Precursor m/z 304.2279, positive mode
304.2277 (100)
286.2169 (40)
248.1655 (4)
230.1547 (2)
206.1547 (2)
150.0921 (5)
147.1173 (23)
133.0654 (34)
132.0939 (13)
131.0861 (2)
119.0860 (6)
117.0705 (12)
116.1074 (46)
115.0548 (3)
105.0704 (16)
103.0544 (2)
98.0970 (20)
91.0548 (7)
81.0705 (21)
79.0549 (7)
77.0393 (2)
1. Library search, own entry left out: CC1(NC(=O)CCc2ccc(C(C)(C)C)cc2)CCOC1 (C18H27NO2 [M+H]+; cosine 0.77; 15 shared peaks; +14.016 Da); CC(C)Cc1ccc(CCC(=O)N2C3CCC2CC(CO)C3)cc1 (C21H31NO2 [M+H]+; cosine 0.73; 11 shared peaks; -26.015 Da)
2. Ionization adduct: [M+H]+
3. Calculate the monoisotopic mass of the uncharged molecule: 303.2198
4. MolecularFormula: C19H29NO2
5. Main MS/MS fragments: 286.2169 C19H28NO+, 147.1173 C11H15+, 133.0654 C9H9O+, 132.0939 C10H12+, 116.1074 C6H14NO+, 105.0704 C8H9+, 98.0970 C6H12N+, 81.0705 C6H9+
6. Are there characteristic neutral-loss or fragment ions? 91.0548 = benzyl/tropylium
7. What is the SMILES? CC(C)(C)c1ccc(CCC(=O)NC2CCCC2CO)cc1
8. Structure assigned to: 3-(4-tert-butylphenyl)-N-[2-(hydroxymethyl)cyclopentyl]propanamide
9. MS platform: Bruker timsTOF Pro 2
10. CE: stepped 20/40/60 eV
11. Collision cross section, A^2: 174.3
